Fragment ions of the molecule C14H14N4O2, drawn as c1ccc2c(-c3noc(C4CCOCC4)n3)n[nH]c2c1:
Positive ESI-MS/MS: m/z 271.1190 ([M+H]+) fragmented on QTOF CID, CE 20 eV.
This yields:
(67.0548, 85) (C5H7+)
(85.0651, 550) (C5H9O+)
(113.0599, 63)
(159.0672, 999) (C8H7N4+)
(271.1194, 350) (C14H15N4O2+)
